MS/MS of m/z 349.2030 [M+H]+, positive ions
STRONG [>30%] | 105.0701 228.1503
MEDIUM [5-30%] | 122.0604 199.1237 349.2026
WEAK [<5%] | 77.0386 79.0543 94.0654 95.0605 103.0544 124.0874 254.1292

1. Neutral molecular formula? C21H24N4O
2. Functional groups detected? amide; benzene ring; imidazole
3. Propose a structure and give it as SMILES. Cc1cc(C)c(C(=O)N2CCc3c(ncn3CCc3ccccc3)C2)[nH]1
4. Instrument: Bruker timsTOF Pro 2
5. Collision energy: stepped 20/40/60 eV
6. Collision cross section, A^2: 186.7
